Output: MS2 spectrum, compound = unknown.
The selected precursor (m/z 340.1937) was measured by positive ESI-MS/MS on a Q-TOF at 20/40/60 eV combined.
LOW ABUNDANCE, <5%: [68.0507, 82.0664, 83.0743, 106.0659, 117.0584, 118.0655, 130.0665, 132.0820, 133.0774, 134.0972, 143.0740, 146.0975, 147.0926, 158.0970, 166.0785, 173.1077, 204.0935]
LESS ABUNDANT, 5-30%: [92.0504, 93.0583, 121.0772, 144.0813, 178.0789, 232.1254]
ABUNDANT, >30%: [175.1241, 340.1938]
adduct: [M+H]+
precursor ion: C19H23FN5+
fragments: 232.1254 C13H15FN3+, 178.0789 C9H9FN3+, 175.1241 C11H15N2+, 121.0772 C7H9N2+, 92.0504 C6H6N+
formula: C19H22FN5
rdbe: 11
name: 4-fluoro-1-methyl-N-{1-[(pyridin-2-yl)methyl]piperidin-4-yl}-1H-1,3-benzodiazol-2-amine
smiles: C1CN(Cc2ccccn2)CCC1Nc1nc2c(F)cccc2n1C
